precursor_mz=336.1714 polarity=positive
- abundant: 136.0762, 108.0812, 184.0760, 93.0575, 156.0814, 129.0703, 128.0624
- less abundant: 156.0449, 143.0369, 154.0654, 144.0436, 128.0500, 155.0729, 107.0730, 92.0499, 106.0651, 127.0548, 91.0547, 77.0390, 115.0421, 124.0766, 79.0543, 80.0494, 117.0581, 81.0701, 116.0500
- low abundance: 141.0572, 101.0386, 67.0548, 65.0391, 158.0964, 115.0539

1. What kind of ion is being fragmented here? [M+H]+
2. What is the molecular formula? C20H21N3O2
3. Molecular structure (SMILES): C=CCn1cc(C(=O)NCc2c(C)cc(C)[nH]c2=O)c2ccccc21
4. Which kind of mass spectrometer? Bruker timsTOF Pro 2
5. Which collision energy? 60 eV
6. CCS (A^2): 185.1
